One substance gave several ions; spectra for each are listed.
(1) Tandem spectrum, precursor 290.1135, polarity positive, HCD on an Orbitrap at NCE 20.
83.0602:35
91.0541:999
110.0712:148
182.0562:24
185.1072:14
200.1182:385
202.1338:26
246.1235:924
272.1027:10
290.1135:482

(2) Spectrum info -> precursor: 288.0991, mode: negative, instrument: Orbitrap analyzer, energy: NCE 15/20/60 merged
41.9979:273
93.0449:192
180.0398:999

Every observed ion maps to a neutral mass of 289.1062 from 290.1135 as [M+H]+; 289.1064 from 288.0991 as [M-H]-.
Question: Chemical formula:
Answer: C14H15N3O4
Question: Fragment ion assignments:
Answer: from the [M-H]- precursor, 41.9979 CNO-
Question: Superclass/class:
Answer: Carboxylic acids and derivatives / Amino acids, peptides, and analogues
Question: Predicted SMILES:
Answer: O=C(NC(Cc1cnc[nH]1)C(=O)O)OCc1ccccc1
Question: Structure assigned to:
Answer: Z-His-OH
